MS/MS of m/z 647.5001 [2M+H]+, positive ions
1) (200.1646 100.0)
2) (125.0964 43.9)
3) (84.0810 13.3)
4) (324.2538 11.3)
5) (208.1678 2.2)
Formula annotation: C19H33NO3
Which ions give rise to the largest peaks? 324.2538 C19H34NO3+, 200.1646 C11H22NO2+, 125.0964 C8H13O+, 84.0810 C5H10N+
Structure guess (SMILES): CC1(C)C(C(=O)N2CCC(OCC3CCCCO3)CC2)C1(C)C
Instrument: Bruker timsTOF Pro 2
Which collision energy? 60 eV
CCS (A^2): 276.9
